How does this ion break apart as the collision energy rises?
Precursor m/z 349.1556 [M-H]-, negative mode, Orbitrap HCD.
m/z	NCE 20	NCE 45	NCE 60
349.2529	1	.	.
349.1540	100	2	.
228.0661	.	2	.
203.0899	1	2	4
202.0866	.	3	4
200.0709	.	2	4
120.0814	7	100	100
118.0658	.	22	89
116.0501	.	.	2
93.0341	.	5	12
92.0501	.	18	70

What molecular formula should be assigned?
C21H22N2O3
Resolved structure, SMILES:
CCc1cccc2c1c(O)c(C(=O)N(CC)c1ccccc1)c(=O)n2C
Give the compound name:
Paquinimod
